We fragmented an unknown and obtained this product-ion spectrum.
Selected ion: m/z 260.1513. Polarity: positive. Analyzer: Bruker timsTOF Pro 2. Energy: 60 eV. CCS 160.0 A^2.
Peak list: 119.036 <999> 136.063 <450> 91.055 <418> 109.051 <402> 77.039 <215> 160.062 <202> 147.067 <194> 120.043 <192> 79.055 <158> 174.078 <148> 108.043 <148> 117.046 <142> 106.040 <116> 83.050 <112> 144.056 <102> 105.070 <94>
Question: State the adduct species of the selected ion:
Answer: [M+H]+
Question: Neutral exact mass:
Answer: 259.1433
Question: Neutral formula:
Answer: C13H17N5O
Question: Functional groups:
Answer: aniline nitrogen; pyrazole; pyrimidine
Question: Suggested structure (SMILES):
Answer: CC1(C)C(Nc2ncnc3[nH]ncc23)C2CCOC21
